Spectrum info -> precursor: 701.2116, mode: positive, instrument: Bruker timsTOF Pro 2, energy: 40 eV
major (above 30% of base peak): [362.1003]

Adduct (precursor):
[2M+Na]+
What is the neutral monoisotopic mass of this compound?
339.1107
Molecular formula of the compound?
C19H17NO5
Assign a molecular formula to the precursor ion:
C38H34N2NaO10+
What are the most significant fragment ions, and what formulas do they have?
362.1003 C19H17NNaO5+
